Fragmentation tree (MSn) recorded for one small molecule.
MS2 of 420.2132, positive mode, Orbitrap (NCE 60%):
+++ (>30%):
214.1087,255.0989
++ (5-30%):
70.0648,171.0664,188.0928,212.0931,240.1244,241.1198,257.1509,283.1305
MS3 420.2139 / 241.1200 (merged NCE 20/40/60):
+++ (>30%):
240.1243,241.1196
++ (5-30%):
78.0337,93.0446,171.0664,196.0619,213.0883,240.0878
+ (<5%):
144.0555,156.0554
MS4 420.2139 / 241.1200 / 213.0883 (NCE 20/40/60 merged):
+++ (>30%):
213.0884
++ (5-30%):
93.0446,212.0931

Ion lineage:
C22H26N7O2+, minus C10H13NO2 gives C12H13N6+, minus C2H4 gives C10H9N6+
Which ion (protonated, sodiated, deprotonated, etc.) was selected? [M+H]+. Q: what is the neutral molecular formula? C22H25N7O2. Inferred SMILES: CCOc1ccccc1NC(=O)N1CCN(c2ccc(Nc3cccnc3)nn2)CC1.
